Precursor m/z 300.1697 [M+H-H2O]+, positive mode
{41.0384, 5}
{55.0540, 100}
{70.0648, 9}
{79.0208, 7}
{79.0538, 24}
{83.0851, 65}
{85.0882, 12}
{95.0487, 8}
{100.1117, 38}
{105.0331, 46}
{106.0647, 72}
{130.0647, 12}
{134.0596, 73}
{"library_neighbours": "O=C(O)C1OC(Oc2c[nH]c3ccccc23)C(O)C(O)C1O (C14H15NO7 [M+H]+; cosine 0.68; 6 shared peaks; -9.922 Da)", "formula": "C17H23N3O3", "groups": "alcohol; urea; benzene ring", "smiles": "Cc1noc(-c2ccccc2)c1NC(=O)NC(C)(C)C(C)(C)O", "instrument": "Orbitrap ID-X", "collision_energy": "NCE 60%"}
